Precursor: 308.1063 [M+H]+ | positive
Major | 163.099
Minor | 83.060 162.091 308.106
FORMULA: C14H17N3O3S
PRECURSOR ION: C14H18N3O3S+
FRAGMENTS: 163.099 C10H13NO+
GROUPS: aniline nitrogen, sulfonamide, benzene ring, imidazole
SMILES: CCC1CN(S(=O)(=O)c2cn(C)cn2)c2ccccc2O1
INSTRUMENT: Orbitrap ID-X
COLLISION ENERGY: NCE 20
